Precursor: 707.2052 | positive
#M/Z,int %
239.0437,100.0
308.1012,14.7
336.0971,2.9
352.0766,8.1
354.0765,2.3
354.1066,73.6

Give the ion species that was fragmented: [2M+H]+
Which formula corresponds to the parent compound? C16H14F3N3O3
Can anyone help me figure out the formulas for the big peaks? 354.1066 C16H15F3N3O3+
Total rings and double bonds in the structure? 10
Substructures: carboxylic acid, amide, benzene ring, pyrrolidine, pyrazole, trifluoromethyl
Structure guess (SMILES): O=C(O)C1CCCN1C(=O)c1ccc(-n2ccc(C(F)(F)F)n2)cc1
Structure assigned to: 1-{4-[3-(trifluoromethyl)-1H-pyrazol-1-yl]benzoyl}pyrrolidine-2-carboxylic acid
MS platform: Bruker timsTOF Pro 2
Which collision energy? 40 eV
Collision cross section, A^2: 249.9
